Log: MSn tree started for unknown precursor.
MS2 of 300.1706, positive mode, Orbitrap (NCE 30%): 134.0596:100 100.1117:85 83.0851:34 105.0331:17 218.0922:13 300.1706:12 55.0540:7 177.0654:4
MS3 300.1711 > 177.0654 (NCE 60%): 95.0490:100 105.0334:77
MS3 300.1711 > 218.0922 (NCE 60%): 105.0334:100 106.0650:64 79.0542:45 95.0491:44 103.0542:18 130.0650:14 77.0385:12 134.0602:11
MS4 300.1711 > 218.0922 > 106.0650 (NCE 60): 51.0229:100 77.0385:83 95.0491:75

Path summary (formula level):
C17H22N3O2+ -(C6H10)-> C11H12N3O2+ -(C4H4N2O2)-> C7H8N+
1. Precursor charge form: [M+H-H2O]+
2. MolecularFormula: C17H23N3O3
3. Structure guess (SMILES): Cc1noc(-c2ccccc2)c1NC(=O)NC(C)(C)C(C)(C)O
